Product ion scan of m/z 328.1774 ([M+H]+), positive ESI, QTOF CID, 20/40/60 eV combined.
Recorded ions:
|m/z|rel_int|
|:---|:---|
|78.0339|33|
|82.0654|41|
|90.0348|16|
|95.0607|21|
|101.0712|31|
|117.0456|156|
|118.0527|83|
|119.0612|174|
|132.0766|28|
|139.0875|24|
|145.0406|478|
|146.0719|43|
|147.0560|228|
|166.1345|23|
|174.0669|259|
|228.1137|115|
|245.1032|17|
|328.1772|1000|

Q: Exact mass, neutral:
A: 327.1695
Q: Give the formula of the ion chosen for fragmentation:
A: C17H22N5O2+
Q: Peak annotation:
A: 174.0669 C9H8N3O+; 147.0560 C8H7N2O+; 145.0406 C8H5N2O+; 119.0612 C7H7N2+; 117.0456 C7H5N2+
Q: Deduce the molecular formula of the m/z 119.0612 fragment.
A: C7H7N2+
Q: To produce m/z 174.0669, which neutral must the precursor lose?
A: C8H14N2O
Q: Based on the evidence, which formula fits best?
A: C17H21N5O2
Q: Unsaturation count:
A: 10
Q: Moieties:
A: amide; urea; pyridine; piperidine; imidazole
Q: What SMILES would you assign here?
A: O=C(c1ccc2nccn2c1)N1CCC(N2CCCNC2=O)CC1
